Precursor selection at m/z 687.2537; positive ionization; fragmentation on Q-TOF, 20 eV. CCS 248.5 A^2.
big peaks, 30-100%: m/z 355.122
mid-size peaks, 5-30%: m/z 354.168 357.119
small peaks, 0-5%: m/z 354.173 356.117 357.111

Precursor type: [2M+Na]+. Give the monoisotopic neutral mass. 332.1307. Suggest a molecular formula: C16H20N4O2S.
